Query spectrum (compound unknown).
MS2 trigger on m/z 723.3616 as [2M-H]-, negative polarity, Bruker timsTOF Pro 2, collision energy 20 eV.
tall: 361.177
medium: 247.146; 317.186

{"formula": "C19H26N2O5", "groups": "carboxylic acid, amide, methoxy, benzene ring", "smiles": "COc1ccc(NC(=O)C(C)(C)C(=O)O)cc1NC(=O)C1CCCCC1"}
